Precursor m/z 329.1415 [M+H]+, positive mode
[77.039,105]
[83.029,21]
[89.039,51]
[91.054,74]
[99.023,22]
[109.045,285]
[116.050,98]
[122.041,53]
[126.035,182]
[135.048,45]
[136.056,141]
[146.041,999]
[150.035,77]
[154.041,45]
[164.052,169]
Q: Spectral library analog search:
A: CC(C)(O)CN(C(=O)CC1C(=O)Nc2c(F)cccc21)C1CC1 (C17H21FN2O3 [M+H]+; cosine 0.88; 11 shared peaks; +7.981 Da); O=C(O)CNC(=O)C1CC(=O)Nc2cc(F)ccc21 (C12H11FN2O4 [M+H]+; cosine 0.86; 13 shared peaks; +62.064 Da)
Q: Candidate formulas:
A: C14H26F2O2S2 (0.0 ppm), C16H24O5S (-0.7 ppm), C17H17FN4O2 (+2.0 ppm), C12H23F2N2O4P (-6.5 ppm), C14H21FN4O2S (-8.2 ppm); 51 CHNOPSFCl formulas within 10 ppm
Q: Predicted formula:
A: C17H17FN4O2
Q: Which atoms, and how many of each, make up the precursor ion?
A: C17H18FN4O2+
Q: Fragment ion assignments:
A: 164.052 C9H7FNO+; 146.041 C9H5FN+; 109.045 C7H6F+
Q: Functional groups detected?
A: amide; lactam; benzene ring; aryl fluoride; alkyne
Q: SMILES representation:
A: C#CCCC1(CCNC(=O)CC2C(=O)Nc3c(F)cccc32)N=N1
Q: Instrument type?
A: Bruker timsTOF Pro 2
Q: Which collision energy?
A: 60 eV
Q: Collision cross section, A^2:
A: 173.3
